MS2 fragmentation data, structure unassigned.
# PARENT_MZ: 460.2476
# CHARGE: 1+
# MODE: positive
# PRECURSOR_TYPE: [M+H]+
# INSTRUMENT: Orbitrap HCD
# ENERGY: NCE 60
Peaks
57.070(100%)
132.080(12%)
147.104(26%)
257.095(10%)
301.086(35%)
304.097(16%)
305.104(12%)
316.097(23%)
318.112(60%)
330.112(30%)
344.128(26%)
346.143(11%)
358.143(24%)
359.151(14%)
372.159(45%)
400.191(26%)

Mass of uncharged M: 459.2410. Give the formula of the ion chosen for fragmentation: C29H34NO4+. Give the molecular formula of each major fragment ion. 372.159 C24H22NO3+, 318.112 C20H16NO3+, 57.070 C4H9+. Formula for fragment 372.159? C24H22NO3+. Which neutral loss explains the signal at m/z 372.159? C5H12O. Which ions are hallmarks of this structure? 57.070 = butyl cation. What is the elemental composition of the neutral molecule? C29H33NO4. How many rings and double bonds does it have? 14. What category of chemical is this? Benzenoids > Benzene and substituted derivatives > Terphenyls. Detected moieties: carboxylic acid; alcohol; aniline nitrogen; benzene ring; pyrrolidine. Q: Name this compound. Trifarotene. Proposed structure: CC(C)(C)c1cc(-c2cc(-c3ccc(C(=O)O)cc3)ccc2OCCO)ccc1N1CCCC1.
